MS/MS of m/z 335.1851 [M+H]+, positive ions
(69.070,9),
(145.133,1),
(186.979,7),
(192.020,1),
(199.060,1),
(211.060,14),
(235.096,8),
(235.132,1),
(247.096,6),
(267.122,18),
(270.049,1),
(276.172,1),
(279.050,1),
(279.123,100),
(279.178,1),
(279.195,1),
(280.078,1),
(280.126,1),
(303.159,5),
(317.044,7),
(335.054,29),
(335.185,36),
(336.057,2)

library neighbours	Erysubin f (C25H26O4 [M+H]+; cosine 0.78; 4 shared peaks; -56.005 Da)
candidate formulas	C13H19FN10 (0.0 ppm), C9H24F2N6O5 (+0.6 ppm), C19H26O5 (-0.6 ppm), C12H26N6O3S (-2.7 ppm), C12H23FN6O4 (+4.0 ppm); 17 CHNOPSFCl formulas within 5 ppm
formula	C19H26O5
smiles	COC(=O)c1c2c(c(OC)c3c1CCC(C)(C)O3)OC(C)(C)CC2
instrument	Orbitrap ID-X
collision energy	NCE 20
